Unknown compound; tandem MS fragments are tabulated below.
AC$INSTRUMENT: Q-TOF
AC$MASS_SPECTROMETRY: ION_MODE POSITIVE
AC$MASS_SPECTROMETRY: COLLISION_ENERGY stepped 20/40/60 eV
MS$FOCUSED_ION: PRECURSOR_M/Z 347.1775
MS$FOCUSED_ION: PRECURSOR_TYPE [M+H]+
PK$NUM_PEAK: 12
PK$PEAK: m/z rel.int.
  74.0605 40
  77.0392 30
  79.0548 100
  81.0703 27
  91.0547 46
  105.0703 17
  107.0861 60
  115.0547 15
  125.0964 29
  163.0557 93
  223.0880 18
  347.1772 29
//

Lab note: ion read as [M+H]+, so M = 347.1775 - 1.0073 = 346.1702 Da.
Exam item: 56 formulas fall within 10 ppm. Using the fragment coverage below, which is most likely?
C12H23FN8OS +0.8 ppm, 96%
C19H23FN2O3 +2.8 ppm, 100%
C13H24FN6O2P +5.7 ppm, 100%
Rather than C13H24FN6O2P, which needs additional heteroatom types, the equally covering C19H23FN2O3 is selected (+2.8 ppm, RDBE 9).
Major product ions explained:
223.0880 C11H12FN2O2+, loss of C8H12O
163.0557 C10H8FO+, loss of C9H16N2O2
125.0964 C8H13O+, loss of C11H11FN2O2
107.0861 C8H11+, loss of C11H13FN2O3
105.0703 C8H9+, loss of C11H15FN2O3
91.0547 C7H7+, loss of C12H17FN2O3
81.0703 C6H9+, loss of C13H15FN2O3
79.0548 C6H7+, loss of C13H17FN2O3
74.0605 C3H8NO+, loss of C16H16FNO2
Parts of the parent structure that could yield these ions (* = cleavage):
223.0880 *NC(=O)NCc1oc2ccc(F)cc2c1C
163.0557 *Cc1oc2ccc(F)cc2c1C
125.0964 *C1CCOC(C2CC2)C1
Which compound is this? 1-(2-cyclopropyloxan-4-yl)-3-[(5-fluoro-3-methyl-1-benzofuran-2-yl)methyl]urea, C19H23FN2O3, SMILES Cc1c(CNC(=O)NC2CCOC(C3CC3)C2)oc2ccc(F)cc12.
